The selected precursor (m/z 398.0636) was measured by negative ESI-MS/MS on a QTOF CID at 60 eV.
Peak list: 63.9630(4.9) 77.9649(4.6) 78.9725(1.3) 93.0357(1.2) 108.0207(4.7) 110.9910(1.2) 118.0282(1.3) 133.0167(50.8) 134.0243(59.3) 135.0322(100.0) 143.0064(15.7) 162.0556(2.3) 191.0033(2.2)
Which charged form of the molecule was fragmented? [M-H]-
Neutral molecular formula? C18H19ClFNO4S
Groups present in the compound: sulfonamide; benzene ring; aryl fluoride; aryl chloride
Identify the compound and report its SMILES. CCOc1ccc2c(c1)C(NS(=O)(=O)Cc1ccc(F)c(Cl)c1)CCO2
